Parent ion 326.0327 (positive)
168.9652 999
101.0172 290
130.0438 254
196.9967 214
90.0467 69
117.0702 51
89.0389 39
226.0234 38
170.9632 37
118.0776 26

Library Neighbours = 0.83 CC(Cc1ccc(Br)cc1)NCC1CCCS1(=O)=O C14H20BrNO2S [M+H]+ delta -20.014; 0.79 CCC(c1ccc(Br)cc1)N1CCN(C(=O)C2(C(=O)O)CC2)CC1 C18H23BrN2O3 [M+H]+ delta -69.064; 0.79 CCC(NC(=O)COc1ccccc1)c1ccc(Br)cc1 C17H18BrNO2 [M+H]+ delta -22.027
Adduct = [M+H]+
Formula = C13H16BrN3S
Fragments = 226.0234 C10H13BrN+; 196.9967 C9H10Br+; 168.9652 C7H6Br+; 130.0438 C4H8N3S+; 117.0702 C9H9+; 101.0172 C3H5N2S+
Smiles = CCC(NCc1nnc(C)s1)c1ccccc1Br
Instrument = Bruker timsTOF Pro 2
Collision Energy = stepped 20/40/60 eV
Ccs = 165.1
